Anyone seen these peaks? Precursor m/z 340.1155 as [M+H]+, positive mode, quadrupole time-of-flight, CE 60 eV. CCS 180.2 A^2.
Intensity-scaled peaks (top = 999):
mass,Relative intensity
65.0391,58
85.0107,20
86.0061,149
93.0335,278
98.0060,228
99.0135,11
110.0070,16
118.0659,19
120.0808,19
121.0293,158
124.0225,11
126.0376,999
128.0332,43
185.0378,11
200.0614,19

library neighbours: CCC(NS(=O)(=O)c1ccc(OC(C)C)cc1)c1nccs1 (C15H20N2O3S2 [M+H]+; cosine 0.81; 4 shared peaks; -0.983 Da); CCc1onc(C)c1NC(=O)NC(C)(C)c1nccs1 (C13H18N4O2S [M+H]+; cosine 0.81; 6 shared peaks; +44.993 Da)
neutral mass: 339.1075
formula: C15H21N3O2S2
smiles: Cc1ccc(S(=O)(=O)NC(C)(C)c2nccs2)cc1N(C)C
name: 3-(dimethylamino)-4-methyl-N-[2-(1,3-thiazol-2-yl)propan-2-yl]benzene-1-sulfonamide
